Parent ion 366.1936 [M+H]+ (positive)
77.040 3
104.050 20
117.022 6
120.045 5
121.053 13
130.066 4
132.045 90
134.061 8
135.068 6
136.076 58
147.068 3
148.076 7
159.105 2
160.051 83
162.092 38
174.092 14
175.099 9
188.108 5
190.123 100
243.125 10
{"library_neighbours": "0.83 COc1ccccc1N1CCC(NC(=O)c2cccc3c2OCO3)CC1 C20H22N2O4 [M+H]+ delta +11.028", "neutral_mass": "365.1852", "candidate_formulas": "C20H23N5O2 (+3.1 ppm), C25H23N3 (-7.9 ppm), C14H28ClN5O4 (+9.2 ppm); 40 CHNOPSFCl formulas within 10 ppm", "formula": "C20H23N5O2", "precursor_ion": "C20H24N5O2+", "rdbe": "12", "smiles": "COc1ccccc1N1CCC(NC(=O)c2ccc3c(c2)nnn3C)CC1", "name": "N-[1-(2-methoxyphenyl)piperidin-4-yl]-1-methyl-1H-1,2,3-benzotriazole-5-carboxamide", "instrument": "Bruker timsTOF Pro 2", "collision_energy": "40 eV", "ccs": "193.2"}
